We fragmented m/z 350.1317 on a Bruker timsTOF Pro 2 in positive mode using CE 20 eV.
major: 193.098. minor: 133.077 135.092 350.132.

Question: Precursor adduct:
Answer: [M+H]+
Question: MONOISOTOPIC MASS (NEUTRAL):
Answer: 349.1238
Question: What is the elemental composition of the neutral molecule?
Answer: C17H17F2N3O3
Question: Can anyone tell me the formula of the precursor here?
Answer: C17H18F2N3O3+
Question: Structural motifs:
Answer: amide; methoxy; aniline nitrogen; benzene ring; aryl fluoride
Question: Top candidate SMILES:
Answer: COCC(=O)Nc1cccc(NCC(=O)Nc2ccc(F)c(F)c2)c1
